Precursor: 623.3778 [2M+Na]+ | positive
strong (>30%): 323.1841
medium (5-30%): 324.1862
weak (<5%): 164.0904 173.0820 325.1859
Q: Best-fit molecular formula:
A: C17H24N4O
Q: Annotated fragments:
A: 323.1841 C17H24N4NaO+
Q: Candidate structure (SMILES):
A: COc1ccc(C)cc1C(C)NCc1nnc(C2CC2)n1C
Q: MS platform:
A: Bruker timsTOF Pro 2
Q: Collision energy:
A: 20/40/60 eV combined
Q: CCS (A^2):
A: 246.4
